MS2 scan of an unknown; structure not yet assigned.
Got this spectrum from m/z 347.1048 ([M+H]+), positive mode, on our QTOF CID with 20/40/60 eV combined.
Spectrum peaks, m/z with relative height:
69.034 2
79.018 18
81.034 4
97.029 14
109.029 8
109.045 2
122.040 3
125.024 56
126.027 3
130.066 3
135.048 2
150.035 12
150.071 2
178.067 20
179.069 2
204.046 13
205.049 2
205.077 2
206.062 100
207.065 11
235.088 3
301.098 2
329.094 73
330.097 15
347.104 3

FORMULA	C17H15FN2O5
SMILES	O=C(NCc1ccc(C(=O)O)o1)c1cc(N2CCCC2=O)ccc1F
